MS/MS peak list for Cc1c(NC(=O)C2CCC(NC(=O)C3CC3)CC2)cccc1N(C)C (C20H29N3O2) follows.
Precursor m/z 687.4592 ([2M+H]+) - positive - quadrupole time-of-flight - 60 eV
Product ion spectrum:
151.123 100
259.180 70
166.125 42
126.093 24
344.235 23
86.061 10
98.097 9
177.101 5
CCS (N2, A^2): 274.1
